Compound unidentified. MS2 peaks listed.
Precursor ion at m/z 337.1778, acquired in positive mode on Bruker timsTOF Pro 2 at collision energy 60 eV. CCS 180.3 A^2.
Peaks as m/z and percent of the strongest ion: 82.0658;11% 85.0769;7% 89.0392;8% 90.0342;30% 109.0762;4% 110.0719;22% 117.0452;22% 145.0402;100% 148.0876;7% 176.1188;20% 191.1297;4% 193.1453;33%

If [M+H]+ is correct, the neutral compound is 337.1778 - 1.0073 = 336.1705 Da.
Mass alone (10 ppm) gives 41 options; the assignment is C18H20N6O, error +2.0 ppm, RDBE 12.
How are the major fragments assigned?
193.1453 C10H17N4+, loss of C8H4N2O
191.1297 C10H15N4+, loss of C8H6N2O
176.1188 C10H14N3+, loss of C8H7N3O
148.0876 C8H10N3+, loss of C10H11N3O
145.0402 C8H5N2O+, loss of C10H16N4
117.0452 C7H5N2+, loss of C11H16N4O
110.0719 C5H8N3+, loss of C13H13N3O
90.0342 C6H4N+, loss of C12H17N5O
82.0658 C5H8N+, loss of C13H13N5O
Possible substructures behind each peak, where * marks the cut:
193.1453 *N1CCC(c2nnc3n2CCC3)CC1
191.1297 *N1CCC(c2nnc3n2CCC3)CC1
176.1188 *CCC(CC*)c1nnc2n1CCC2
145.0402 *C(=O)c1n[nH]c2ccccc12
Assigned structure n1[nH]c2ccccc2c1C(=O)N1CCC(c2nnc3n2CCC3)CC1; molecular formula C18H20N6O.
